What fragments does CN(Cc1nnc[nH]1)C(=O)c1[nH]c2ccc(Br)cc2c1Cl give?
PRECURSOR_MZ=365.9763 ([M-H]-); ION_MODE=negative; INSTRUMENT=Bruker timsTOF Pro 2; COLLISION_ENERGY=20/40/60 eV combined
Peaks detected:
365.975 47 C13H10BrClN5O-
329.995 10
284.945 96 C10H7BrClN2O-
259.947 2
227.923 100 C8H4BrClN-
78.919 55 Br-
